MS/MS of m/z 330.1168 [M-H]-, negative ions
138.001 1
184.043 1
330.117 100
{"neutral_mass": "331.1242", "candidate_formulas": "C18H21NO3S (-0.4 ppm), C13H28Cl2NO2P (+1.8 ppm), C11H15F6N5 (+2.8 ppm); 27 CHNOPSFCl formulas within 5 ppm", "formula": "C18H21NO3S", "smiles": "O=C(OCC)c1sc(NC(=O)Cc2ccc(C)c(C)c2)cc1C", "instrument": "Orbitrap ID-X", "collision_energy": "NCE 20"}
